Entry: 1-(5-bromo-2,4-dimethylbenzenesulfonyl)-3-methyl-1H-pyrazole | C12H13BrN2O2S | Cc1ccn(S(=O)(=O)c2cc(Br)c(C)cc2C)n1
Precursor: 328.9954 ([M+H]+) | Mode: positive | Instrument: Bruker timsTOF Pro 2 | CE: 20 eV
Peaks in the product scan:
low: 200.9922
mid: 104.0627 [C8H8+], 210.9869, 328.9951 [C12H14BrN2O2S+]
high: 182.9808 [C8H8Br+], 246.9428 [C8H8BrO2S+]
Collision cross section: 162.1
